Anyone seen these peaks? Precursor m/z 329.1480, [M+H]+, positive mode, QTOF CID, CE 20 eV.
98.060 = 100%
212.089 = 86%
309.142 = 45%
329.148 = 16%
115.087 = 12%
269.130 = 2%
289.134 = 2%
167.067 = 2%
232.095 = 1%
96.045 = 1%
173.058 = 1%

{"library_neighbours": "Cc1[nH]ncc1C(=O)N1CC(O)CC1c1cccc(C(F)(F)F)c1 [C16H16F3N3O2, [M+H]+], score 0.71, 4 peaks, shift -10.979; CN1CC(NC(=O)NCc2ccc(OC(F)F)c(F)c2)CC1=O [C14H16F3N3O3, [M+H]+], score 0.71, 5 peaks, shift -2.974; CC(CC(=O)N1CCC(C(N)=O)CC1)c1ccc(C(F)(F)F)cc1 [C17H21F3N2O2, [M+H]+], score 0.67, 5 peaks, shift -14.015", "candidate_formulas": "C12H21N6O3P (-1.7 ppm), C16H19F3N2O2 (+2.6 ppm), C15H24ClF3O2 (-3.0 ppm), C21H19F3 (-9.6 ppm); 50 CHNOPSFCl formulas within 10 ppm", "formula": "C16H19F3N2O2", "smiles": "CC(CC(=O)NC1CC(=O)N(C)C1)c1ccc(C(F)(F)F)cc1"}
